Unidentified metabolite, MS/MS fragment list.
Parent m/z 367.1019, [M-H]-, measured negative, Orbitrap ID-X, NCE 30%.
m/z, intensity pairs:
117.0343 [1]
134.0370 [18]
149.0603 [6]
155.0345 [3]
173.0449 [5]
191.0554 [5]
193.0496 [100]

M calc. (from [M-H]-): 367.1019 + 1.0073 = 368.1092 Da
Candidates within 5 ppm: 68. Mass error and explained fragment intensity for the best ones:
C10H17FN6O8 0.0 ppm, 100%
C15H19F3O7 +2.4 ppm, 100%
C13H16N6O7 +3.1 ppm, 100%
C17H20O9 -4.2 ppm, 100%
Candidate C17H20O9 preferred (-4.2 ppm, RDBE 8); candidates such as C15H19F3O7 achieve the same coverage only with more heteroatom kinds.
Fragment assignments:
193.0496 C10H9O4-, loss of C7H10O5
191.0554 C7H11O6-, loss of a feruloyl unit (C10H8O3); quinate
173.0449 C7H9O5-, loss of C10H10O4
149.0603 C9H9O2-, loss of C8H10O7
134.0370 C8H6O2-, loss of C9H13O7
Pathway/superclass/class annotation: Shikimates and Phenylpropanoids > Phenylpropanoids (C6-C3)
These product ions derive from COc1cc(C=CC(=O)OC2CC(O)(C(=O)O)CC(O)C2O)ccc1O, molecular formula C17H20O9.
